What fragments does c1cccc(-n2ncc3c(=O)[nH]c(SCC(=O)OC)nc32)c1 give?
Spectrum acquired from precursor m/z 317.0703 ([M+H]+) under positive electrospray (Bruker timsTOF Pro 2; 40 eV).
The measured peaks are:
strong (>30%): 198.067
medium (5-30%): 228.024 [C11H6N3OS+] 211.062 [C11H7N4O+] 170.072 144.046 143.061 116.050 97.011
